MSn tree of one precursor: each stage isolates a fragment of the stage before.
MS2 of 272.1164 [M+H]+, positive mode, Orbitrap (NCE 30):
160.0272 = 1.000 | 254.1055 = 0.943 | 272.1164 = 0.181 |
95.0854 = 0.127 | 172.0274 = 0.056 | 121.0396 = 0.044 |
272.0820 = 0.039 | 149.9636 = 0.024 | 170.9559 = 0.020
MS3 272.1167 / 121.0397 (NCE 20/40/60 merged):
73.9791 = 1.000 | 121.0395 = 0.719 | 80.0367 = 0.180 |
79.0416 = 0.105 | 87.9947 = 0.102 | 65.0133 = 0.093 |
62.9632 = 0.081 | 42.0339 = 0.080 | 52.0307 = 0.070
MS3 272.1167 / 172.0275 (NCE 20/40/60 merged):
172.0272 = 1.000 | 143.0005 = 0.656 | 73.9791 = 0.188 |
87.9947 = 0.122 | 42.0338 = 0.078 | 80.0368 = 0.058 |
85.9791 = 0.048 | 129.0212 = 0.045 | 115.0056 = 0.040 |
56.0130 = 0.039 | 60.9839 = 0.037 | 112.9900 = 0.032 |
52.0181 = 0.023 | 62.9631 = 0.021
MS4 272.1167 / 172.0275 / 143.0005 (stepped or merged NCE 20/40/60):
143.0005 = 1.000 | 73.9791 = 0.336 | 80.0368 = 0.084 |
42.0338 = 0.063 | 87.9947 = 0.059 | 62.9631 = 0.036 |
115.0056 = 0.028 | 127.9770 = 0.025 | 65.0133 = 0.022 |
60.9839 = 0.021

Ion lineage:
C12H19ClN3O2+, minus C6H14ClNO gives C6H5N2O+
C12H19ClN3O2+, minus C6H12O gives C6H7ClN3O+, minus CH3N gives C5H4ClN2O+
{"formula": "C12H18ClN3O2", "smiles": "Clc1cnc(OC)nc1NCC1(O)CCCCC1"}
